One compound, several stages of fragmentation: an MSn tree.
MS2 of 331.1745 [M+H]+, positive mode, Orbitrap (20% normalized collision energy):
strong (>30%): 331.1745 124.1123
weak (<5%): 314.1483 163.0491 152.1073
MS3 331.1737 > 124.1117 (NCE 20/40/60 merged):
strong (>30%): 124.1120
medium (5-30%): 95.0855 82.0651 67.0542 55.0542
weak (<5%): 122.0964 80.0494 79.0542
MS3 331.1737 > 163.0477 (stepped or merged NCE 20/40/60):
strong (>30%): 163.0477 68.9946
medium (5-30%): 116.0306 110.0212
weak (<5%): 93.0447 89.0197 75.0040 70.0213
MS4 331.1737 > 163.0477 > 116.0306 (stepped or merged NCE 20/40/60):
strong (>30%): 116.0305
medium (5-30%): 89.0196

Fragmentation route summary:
C15H22F3N4O+ -(C7H8F3N3O)-> C8H14N+
C15H22F3N4O+ -(C9H16N2O)-> C6H6F3N2+ -(CH2FN)-> C5H4F2N+
Formula	C15H21F3N4O
Smiles	Cn1nc(CNC(=O)C23CCCCC2NCC3)cc1C(F)(F)F
